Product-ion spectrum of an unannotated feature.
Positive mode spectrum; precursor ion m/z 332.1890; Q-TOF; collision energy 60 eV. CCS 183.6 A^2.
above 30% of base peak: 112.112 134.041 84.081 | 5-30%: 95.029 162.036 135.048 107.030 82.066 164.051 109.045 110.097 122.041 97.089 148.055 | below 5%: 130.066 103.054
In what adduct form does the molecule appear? [M+H]+
Neutral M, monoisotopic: 331.1808
Formula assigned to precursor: C17H23FN5O+
Which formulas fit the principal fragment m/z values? 112.112 C7H14N+, 110.097 C7H12N+, 109.045 C7H6F+, 97.089 C6H11N+, 95.029 C6H4F+, 84.081 C5H10N+, 82.066 C5H8N+
Q: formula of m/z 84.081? C5H10N+
Anyone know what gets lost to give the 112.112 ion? C10H9FN4O
Indicative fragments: 109.045 = fluorobenzyl; 84.081 = tetrahydropyridinium (piperidine type)
Which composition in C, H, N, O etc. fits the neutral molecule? C17H22FN5O
In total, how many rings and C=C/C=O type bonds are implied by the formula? 9
Which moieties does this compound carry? amide; tertiary amine; benzene ring; piperidine; aryl fluoride
Putative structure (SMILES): CCN1CCC(N(C)C(=O)c2cn(-c3ccc(F)cc3)nn2)CC1
